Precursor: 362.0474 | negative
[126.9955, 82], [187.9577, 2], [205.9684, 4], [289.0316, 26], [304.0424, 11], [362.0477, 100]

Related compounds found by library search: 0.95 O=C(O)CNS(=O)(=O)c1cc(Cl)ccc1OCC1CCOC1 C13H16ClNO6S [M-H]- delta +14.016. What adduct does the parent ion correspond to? [M-H]-. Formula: C14H18ClNO6S. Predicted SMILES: O=C(O)CNS(=O)(=O)c1cc(Cl)ccc1OCC1CCCCO1. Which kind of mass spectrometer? Bruker timsTOF Pro 2. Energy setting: stepped 20/40/60 eV. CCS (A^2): 179.6.
